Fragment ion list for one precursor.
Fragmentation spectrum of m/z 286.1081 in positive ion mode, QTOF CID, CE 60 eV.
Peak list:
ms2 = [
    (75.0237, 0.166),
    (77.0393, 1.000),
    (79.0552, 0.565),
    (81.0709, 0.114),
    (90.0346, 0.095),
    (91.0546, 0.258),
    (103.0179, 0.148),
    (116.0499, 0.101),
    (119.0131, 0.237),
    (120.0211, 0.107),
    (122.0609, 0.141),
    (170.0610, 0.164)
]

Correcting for [M+H]+, the parent compound comes out at 286.1081 - 1.0073 = 285.1008 Da.
For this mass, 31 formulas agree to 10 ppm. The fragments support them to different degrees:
C9H15N7O2S +0.1 ppm, 95%
C16H15NO4 +2.5 ppm, 100%
C10H16N5O3P +6.1 ppm, 100%
C14H12FN5O -6.2 ppm, 100%
C9H12FN7O3 +7.9 ppm, 100%
Result: C16H15NO4 (+2.5 ppm, RDBE 10). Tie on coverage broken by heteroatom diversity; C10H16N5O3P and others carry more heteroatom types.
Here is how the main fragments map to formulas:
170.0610 C11H8NO+, loss of C5H8O3
119.0131 C7H3O2+, loss of C9H13NO2
103.0179 C7H3O+, loss of C9H13NO3
91.0546 C7H7+, loss of C9H9NO4
79.0552 C6H7+, loss of C10H9NO4
77.0393 C6H5+, loss of C10H11NO4; phenyl
75.0237 C6H3+, loss of C10H13NO4
Fragment-to-structure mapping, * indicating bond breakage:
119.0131 *OC(=O)c1ccc(*)cc1
103.0179 *C(=O)c1ccc(*)cc1
79.0552 *C1CC=CCC1*
77.0393 *c1ccc(*)cc1
Pretty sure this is methyl 4-(1,3-dioxo-2,3,3a,4,7,7a-hexahydro-1H-isoindol-2-yl)benzoate, C16H15NO4, SMILES COC(=O)c1ccc(N2C(=O)C3CC=CCC3C2=O)cc1.
